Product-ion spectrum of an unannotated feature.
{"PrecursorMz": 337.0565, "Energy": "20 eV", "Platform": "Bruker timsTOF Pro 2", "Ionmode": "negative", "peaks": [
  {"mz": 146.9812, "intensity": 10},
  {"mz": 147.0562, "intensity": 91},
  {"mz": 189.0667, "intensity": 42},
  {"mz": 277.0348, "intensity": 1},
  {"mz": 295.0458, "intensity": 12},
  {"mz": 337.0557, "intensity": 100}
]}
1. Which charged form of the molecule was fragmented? [M-H]-
2. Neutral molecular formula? C16H13ClF2N2O2
3. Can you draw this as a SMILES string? CC(=O)Nc1ccc(C)cc1NC(=O)c1cc(F)c(F)cc1Cl
